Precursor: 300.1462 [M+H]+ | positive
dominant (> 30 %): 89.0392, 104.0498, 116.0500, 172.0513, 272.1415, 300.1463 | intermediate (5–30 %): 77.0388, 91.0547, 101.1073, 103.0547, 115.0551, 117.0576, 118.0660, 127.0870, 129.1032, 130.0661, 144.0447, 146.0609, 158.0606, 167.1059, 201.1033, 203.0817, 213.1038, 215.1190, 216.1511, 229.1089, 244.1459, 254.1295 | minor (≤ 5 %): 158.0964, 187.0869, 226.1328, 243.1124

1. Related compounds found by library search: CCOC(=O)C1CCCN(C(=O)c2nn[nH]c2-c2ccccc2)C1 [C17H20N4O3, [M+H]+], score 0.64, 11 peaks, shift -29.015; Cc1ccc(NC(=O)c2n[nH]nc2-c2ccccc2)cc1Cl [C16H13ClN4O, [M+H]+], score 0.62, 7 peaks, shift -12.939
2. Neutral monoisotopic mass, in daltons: 299.1382
3. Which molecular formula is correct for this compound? C15H17N5O2
4. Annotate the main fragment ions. 229.1089 C12H13N4O+, 172.0513 C9H6N3O+, 129.1032 C6H13N2O+, 127.0870 C6H11N2O+, 101.1073 C5H13N2+
5. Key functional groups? amide; lactam; benzene ring
6. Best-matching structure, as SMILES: CN1CCCN(C(=O)c2nn[nH]c2-c2ccccc2)CC1=O
7. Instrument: Bruker timsTOF Pro 2
8. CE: 20/40/60 eV combined
9. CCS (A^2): 168.4
